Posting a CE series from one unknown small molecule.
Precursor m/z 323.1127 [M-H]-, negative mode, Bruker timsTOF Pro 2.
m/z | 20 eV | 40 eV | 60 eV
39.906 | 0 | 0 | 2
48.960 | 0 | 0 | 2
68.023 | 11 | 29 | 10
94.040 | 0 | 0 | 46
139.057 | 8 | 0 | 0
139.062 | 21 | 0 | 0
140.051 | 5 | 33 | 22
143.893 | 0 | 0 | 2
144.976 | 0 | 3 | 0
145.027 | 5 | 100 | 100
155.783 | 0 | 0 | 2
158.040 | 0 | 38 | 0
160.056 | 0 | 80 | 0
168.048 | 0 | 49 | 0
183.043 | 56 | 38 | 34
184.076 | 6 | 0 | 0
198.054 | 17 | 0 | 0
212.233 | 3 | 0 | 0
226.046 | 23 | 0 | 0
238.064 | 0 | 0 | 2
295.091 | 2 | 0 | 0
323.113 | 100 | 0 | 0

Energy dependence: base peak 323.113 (C15H14F3N4O-) at low CE -> 145.027 (C7H4F3-) at high CE.
Fragments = 198.054 C10H7F3N-, 183.043 C10H6F3-, 160.056 C10H7FN-, 158.040 C10H5FN-, 145.027 C7H4F3-, 140.051 C10H6N-, 139.062 C5H7N4O-, 94.040 C4H4N3-
Formula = C15H15F3N4O
Smiles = CC(C(=O)NC1CC1c1ccccc1C(F)(F)F)n1cncn1
